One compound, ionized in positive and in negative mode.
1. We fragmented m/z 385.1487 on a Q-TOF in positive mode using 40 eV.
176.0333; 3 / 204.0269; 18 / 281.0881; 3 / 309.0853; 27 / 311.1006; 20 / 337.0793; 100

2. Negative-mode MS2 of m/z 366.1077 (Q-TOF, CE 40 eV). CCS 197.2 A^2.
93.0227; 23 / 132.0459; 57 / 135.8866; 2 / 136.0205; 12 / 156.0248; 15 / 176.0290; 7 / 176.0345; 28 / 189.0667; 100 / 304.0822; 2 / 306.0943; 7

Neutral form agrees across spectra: 367.1149 from 385.1487 as [M+NH4]+; 367.1150 from 366.1077 as [M-H]-.
1. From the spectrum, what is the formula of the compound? C17H16F3N3O3
2. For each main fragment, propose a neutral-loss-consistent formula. from the [M+NH4]+ precursor, 337.0793 C16H12F3N2O3+, 311.1006 C15H14F3N2O2+, 309.0853 C15H12F3N2O2+, 204.0269 C8H5F3NO2+
3. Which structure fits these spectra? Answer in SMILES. FC(F)(F)COc1cc(C(=O)Nc2cc(C(=O)NC)ccc2C)ccn1
